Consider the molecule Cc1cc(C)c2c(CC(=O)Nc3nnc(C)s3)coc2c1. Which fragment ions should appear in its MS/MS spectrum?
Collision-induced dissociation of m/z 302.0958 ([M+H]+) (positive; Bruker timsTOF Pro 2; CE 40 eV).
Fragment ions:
(159.0810, 100); (142.0075, 76); (131.0862, 28); (116.0279, 26); (99.0019, 11); (91.0547, 10); (187.0759, 9); (116.0625, 8)
(129.0704, 5); (100.9813, 4); (115.0542, 4); (75.0016, 3); (133.1017, 2)
Collision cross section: 168.9
